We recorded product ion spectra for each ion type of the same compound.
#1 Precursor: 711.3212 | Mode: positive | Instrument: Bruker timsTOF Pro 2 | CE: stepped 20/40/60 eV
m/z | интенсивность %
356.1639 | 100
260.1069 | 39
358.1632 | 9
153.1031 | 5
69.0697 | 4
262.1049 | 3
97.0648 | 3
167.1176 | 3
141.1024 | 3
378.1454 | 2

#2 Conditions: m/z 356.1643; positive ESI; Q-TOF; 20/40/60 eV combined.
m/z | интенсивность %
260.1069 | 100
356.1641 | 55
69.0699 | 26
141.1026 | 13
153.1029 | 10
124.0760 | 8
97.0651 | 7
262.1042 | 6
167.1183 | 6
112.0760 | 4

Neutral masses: 355.1570 from 711.3212 as [2M+H]+; 355.1570 from 356.1643 as [M+H]+.
{"formula": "C16H25N3O4S", "fragments": "from the [2M+H]+ precursor, 356.1639 C16H26N3O4S+, 97.0648 C6H9O+, 69.0697 C5H9+", "smiles": "CC(C)c1cc(CNS(=O)(=O)C2CN(C(=O)C3CCCC3)C2)on1"}
